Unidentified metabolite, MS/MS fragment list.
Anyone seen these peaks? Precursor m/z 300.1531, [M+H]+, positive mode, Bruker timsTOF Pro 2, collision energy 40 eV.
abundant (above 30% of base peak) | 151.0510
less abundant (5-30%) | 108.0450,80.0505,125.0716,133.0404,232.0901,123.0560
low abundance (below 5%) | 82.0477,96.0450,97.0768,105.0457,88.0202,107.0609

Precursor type [M+H]+; M(neutral) = 300.1531 - 1.0073 = 299.1458 Da.
Mass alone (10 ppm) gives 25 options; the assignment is C14H19F2N3O2, error +4.3 ppm, RDBE 6.
What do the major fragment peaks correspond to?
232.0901 C9H12F2N3O2+, loss of C5H8
151.0510 C7H7N2O2+, loss of C7H13F2N
Formula C14H19F2N3O2 - structure O=C(NCc1ccnc(OC2CCCC2)c1)NCC(F)F.
